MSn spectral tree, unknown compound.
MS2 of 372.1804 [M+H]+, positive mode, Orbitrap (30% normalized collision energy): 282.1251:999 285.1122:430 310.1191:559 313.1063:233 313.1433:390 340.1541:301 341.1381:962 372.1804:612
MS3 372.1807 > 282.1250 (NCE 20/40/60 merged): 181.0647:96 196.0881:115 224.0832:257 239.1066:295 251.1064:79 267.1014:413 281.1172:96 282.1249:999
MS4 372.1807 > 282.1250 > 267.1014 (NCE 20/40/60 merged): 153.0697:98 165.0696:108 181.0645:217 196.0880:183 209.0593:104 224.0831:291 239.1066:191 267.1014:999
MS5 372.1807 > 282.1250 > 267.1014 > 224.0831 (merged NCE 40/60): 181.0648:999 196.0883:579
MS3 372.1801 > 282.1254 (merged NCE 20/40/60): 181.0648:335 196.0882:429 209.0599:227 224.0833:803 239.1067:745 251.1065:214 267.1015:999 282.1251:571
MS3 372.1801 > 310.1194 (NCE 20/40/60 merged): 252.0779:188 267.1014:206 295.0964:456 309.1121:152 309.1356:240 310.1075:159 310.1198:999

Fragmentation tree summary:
C21H26NO5+ -(C3H8NO2)-> C18H18O3+ -(CH3)-> C17H15O3+ -(C2H3O)-> C15H12O2+
C21H26NO5+ -(C2H8NO)-> C19H18O4+
{"formula": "C21H25NO5", "class": "Hydrocarbon derivatives / Tropones", "smiles": "CNC1CCc2cc(OC)c(OC)c(OC)c2-c2ccc(OC)c(=O)cc21", "name": "Demecolcine"}
